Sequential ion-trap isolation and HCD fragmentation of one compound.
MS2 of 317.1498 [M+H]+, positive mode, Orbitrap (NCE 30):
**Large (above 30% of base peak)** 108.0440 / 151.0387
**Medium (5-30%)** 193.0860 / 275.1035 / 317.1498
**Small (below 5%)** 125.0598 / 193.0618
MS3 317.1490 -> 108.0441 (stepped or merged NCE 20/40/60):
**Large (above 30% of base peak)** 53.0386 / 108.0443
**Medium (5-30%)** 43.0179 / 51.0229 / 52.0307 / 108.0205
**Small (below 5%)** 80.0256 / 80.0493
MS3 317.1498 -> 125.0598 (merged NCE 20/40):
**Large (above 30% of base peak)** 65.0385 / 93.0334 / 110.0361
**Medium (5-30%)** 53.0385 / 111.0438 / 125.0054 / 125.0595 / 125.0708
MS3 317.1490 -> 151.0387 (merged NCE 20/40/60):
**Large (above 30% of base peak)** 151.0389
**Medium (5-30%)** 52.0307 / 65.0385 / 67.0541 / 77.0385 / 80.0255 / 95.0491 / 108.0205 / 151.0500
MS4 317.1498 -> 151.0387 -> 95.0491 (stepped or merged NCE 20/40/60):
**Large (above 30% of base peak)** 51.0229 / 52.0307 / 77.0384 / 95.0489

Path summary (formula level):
C17H21N2O4+ -(C11H15NO3)-> C6H6NO+
C17H21N2O4+ -(C10H12N2O2)-> C7H9O2+
C17H21N2O4+ -(C9H14N2O)-> C8H7O3+ -(C2O2)-> C6H7O+
MolecularFormula:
C17H20N2O4
Structural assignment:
COc1cc(C(=O)NN=Cc2ccc(C)o2)ccc1OC(C)C
